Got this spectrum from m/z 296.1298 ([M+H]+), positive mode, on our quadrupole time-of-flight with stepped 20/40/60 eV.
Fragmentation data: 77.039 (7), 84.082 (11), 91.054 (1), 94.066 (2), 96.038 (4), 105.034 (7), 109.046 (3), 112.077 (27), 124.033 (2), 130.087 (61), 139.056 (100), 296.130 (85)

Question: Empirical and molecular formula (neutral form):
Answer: C15H18FNO4
Question: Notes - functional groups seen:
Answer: carboxylic acid; amide; methoxy; benzene ring; piperidine; aryl fluoride
Question: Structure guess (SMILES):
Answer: COc1ccc(CC(=O)N2CCC(C(=O)O)CC2)cc1F
Question: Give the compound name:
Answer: 1-[2-(3-fluoro-4-methoxyphenyl)acetyl]piperidine-4-carboxylic acid
